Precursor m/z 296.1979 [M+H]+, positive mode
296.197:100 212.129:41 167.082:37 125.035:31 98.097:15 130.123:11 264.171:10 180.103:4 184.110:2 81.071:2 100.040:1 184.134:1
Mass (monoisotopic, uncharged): 295.1896. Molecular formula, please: C15H25N3O3. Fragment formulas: 264.171 C14H22N3O2+; 167.082 C8H11N2O2+; 130.123 C7H16NO+; 125.035 C5H5N2O2+; 98.097 C6H12N+. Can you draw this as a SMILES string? COC1CN(C(=O)CCc2nc(C(C)C)no2)CCC1C. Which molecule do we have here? 1-(3-methoxy-4-methylpiperidin-1-yl)-3-[3-(propan-2-yl)-1,2,4-oxadiazol-5-yl]propan-1-one. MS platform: Bruker timsTOF Pro 2. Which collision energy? 20 eV.
